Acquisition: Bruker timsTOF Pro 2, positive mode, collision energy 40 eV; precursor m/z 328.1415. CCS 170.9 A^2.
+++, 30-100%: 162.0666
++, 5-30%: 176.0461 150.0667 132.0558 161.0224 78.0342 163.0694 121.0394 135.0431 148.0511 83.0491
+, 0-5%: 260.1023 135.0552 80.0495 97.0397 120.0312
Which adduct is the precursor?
[M+H]+
Formula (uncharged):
C16H17N5O3
Can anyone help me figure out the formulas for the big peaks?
176.0461 C8H6N3O2+, 162.0666 C8H8N3O+, 150.0667 C7H8N3O+
Compound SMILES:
COc1ncccc1-c1noc(C2OCCC2Cn2ccnc2)n1
Library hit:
3-{5-[(2S,3S)-3-[(1H-imidazol-1-yl)methyl]oxolan-2-yl]-1,2,4-oxadiazol-3-yl}-2-methoxypyridine
